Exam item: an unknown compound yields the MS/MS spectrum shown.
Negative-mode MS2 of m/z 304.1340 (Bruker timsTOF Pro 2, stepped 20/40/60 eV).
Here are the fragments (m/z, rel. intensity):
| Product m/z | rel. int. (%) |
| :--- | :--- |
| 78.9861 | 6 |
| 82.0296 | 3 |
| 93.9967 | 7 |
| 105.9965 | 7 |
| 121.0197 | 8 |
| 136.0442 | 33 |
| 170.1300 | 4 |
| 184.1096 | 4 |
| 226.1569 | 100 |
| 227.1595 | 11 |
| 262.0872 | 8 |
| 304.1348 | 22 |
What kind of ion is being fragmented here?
[M-H]-
neutral_monoisotopic_mass:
305.1409
Write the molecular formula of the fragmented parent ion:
C12H22N3O4S-
Which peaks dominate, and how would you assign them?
262.0872 C9H16N3O4S-; 226.1569 C11H20N3O2-; 136.0442 C4H10NO2S-; 121.0197 C3H7NO2S-; 105.9965 C2H4NO2S-
Fragment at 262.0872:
C9H16N3O4S-
Loss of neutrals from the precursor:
C3H6 (propene) to 262.0872
What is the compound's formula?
C12H23N3O4S
Hydrogen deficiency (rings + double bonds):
3
Groups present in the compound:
amide; lactam; sulfonamide
Resolved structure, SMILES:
CC(C)N(CCCNC(=O)C1CCC(=O)N1)S(C)(=O)=O
